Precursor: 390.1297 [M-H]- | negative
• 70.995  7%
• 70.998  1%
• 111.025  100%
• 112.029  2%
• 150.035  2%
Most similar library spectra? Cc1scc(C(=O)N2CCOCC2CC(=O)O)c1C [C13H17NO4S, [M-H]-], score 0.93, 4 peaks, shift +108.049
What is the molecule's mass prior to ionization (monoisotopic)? 391.1366
Formulas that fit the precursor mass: C19H22FN3O3S (+1.0 ppm), C12H27Cl2N5O5 (-5.0 ppm), C16H23ClF5NO2 (+8.3 ppm); 121 CHNOPSFCl formulas within 10 ppm
So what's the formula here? C19H22FN3O3S
Peak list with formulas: 111.025 C6H4FO-
What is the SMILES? Cc1nc(COc2ccc(F)cc2)sc1C(=O)NC1CCN(C(C)C)C1=O
Which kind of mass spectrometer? Bruker timsTOF Pro 2
Which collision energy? 60 eV
Collision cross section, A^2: 201.7
